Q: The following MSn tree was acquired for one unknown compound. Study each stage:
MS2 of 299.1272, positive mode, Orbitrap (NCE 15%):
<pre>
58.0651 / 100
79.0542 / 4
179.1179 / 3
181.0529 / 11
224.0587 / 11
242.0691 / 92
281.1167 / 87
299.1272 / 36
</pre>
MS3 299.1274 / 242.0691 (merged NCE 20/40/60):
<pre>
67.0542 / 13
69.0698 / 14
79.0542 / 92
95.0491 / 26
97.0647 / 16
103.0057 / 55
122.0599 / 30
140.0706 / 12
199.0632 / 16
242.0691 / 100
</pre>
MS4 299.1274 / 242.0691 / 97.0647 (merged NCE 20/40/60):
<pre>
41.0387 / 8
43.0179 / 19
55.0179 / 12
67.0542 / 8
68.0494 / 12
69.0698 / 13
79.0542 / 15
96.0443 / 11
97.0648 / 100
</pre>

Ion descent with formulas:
C13H20ClN4O2+, minus C3H7N gives C10H13ClN3O2+, minus C4H4ClN3O gives C6H9O+
Adduct: [M+H]+
Formula: C13H19ClN4O2
Smiles: O=C(NC1CC(Cn2cc(Cl)cn2)CC1O)N1CCC1
